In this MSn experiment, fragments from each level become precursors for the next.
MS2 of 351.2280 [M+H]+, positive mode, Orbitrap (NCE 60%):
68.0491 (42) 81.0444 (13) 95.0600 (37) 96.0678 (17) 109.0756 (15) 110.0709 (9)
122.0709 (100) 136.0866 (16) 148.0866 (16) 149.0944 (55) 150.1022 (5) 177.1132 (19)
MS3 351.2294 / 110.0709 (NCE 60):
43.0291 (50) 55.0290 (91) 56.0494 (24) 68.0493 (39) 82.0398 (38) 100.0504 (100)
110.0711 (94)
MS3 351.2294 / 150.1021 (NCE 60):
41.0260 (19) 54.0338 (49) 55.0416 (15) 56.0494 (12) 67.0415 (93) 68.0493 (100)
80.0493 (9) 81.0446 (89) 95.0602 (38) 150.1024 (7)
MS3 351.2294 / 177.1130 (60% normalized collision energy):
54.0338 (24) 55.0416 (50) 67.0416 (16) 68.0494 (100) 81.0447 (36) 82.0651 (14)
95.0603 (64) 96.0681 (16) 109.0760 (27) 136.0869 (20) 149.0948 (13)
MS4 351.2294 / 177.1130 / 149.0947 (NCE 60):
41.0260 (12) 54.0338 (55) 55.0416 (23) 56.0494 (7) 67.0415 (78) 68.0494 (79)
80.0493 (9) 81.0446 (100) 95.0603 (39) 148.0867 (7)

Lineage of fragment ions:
C20H27N6+, minus C15H19N3 gives C5H8N3+
C20H27N6+, minus C12H15N3 gives C8H12N3+
C20H27N6+, minus C11H14N2 gives C9H13N4+, minus CH2N gives C8H11N3+
What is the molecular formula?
C20H26N6
Structural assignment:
CC(C)(C)c1nc2ccccc2n1C1CN(Cc2nnc3n2CCC3)C1
